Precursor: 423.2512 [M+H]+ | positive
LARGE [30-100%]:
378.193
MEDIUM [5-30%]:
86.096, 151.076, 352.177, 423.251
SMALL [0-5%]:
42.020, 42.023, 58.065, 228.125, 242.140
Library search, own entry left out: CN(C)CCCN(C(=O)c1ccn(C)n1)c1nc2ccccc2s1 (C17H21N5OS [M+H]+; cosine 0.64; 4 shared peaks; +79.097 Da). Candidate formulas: C25H33F3O2 (+1.6 ppm), C23H30N6O2 (+2.1 ppm), C20H34ClF3N4 (+3.6 ppm), C18H31ClN10 (+4.2 ppm); 39 CHNOPSFCl formulas within 5 ppm. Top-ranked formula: C23H30N6O2. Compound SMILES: COc1ccc(Cc2nc3c4c(C)c(C)n(CCCN(C)C)c4ncn3n2)cc1OC. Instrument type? Orbitrap ID-X. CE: NCE 30%.
